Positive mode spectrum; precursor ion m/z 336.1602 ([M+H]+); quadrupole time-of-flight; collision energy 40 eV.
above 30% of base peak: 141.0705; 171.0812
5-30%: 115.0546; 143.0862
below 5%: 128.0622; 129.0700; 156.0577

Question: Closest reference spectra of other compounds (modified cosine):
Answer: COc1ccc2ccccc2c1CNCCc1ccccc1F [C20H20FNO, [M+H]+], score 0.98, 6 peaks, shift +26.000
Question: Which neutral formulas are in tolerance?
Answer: C21H21NO3 (+2.3 ppm), C11H22FN7O2S (-3.1 ppm), C11H19F2N7O3 (+3.5 ppm), C15H23F2NO5 (-4.5 ppm); 43 CHNOPSFCl formulas within 10 ppm
Question: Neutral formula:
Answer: C21H21NO3
Question: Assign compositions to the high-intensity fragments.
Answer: 171.0812 C12H11O+, 143.0862 C11H11+, 141.0705 C11H9+, 128.0622 C10H8+, 115.0546 C9H7+
Question: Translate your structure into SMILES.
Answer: COc1ccc2ccccc2c1CNCc1cccc2c1OCCO2
